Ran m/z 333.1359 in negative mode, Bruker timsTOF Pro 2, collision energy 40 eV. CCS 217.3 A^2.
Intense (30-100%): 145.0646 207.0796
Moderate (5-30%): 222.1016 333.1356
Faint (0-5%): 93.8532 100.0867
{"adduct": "[M-H]-", "neutral_mass": "334.1430", "formula": "C19H18N4O2", "fragments": "222.1016 C14H12N3-", "smiles": "Cc1nc2cc(NC(=O)C3CCC(=O)N3)ccc2n1-c1ccccc1"}
